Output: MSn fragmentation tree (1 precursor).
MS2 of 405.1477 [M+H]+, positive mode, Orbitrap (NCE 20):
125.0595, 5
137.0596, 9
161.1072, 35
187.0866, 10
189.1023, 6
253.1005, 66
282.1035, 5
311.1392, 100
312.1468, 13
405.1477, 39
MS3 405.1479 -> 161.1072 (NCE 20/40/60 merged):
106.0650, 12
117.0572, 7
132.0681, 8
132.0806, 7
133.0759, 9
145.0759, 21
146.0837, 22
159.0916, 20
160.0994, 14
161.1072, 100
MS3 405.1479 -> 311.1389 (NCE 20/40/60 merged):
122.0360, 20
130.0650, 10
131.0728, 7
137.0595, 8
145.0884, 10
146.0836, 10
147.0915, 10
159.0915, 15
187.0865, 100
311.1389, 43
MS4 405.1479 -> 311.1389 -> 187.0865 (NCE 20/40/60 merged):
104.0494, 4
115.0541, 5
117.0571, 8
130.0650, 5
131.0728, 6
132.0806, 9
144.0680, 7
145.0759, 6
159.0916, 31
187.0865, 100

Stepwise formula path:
C20H25N2O5S+ -(C10H12O5S)-> C10H13N2+
C20H25N2O5S+ -(C2H6O2S)-> C18H19N2O3+ -(C7H8O2)-> C11H11N2O+
{"formula": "C20H24N2O5S", "name": "N-[1-(ethanesulfonyl)-1,2,3,4-tetrahydroquinolin-6-yl]-2-(2-methoxyphenoxy)acetamide", "smiles": "CCS(=O)(=O)N1CCCc2cc(NC(=O)COc3ccccc3OC)ccc21"}
